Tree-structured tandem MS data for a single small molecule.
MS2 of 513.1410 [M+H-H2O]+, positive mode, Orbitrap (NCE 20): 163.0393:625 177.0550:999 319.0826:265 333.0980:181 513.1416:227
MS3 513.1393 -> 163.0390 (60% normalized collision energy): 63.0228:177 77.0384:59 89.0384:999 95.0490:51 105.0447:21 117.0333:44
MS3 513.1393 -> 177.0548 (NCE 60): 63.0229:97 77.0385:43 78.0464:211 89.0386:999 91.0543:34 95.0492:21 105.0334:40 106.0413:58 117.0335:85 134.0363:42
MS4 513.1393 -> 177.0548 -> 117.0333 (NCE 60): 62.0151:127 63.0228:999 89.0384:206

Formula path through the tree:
C26H25O11+ -(C17H18O8)-> C9H7O3+
C26H25O11+ -(C16H16O8)-> C10H9O3+ -(C2H4O2)-> C8H5O+
{"formula": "C26H26O12", "class": "Organic oxygen compounds / Organooxygen compounds", "np_class": "Shikimates and Phenylpropanoids > Phenylpropanoids (C6-C3)", "smiles": "COc1cc(C=CC(=O)OC2CC(O)(C(=O)O)CC(O)C2OC(=O)C=Cc2ccc(O)c(O)c2)ccc1O", "name": "4-Caffeoyl-5-feruloylquinic acid"}
